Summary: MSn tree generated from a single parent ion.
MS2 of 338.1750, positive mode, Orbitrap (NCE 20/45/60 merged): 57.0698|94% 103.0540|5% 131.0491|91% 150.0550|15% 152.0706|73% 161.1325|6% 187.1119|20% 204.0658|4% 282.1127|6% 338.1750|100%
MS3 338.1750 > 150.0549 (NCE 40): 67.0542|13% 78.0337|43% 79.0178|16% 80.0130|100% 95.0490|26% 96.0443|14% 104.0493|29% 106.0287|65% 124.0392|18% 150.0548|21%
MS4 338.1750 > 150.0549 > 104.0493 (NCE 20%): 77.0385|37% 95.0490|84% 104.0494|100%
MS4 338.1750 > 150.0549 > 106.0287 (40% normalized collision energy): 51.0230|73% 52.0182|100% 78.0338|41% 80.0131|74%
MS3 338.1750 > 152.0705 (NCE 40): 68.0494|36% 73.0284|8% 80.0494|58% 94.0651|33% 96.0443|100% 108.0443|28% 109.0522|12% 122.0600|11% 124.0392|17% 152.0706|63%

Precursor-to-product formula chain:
C21H24NO3+ -(C13H16O)-> C8H8NO2+ -(CH2O2)-> C7H6N+
C21H24NO3+ -(C13H16O)-> C8H8NO2+ -(C2H4O)-> C6H4NO+
C21H24NO3+ -(C13H14O)-> C8H10NO2+
1. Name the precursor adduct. [M+H]+
2. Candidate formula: C21H23NO3
3. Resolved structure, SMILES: CC(C)(C)c1ccc(C=CC(=O)Nc2ccc3c(c2)OCCO3)cc1
